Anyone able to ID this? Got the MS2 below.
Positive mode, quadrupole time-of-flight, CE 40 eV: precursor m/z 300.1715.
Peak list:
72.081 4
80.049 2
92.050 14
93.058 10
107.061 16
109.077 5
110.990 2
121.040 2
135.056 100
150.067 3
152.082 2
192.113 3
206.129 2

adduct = [M+H]+
formula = C17H21N3O2
smiles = CCC(CNC(=O)NCc1cccnc1)Oc1ccccc1
name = 1-(2-phenoxybutyl)-3-[(pyridin-3-yl)methyl]urea
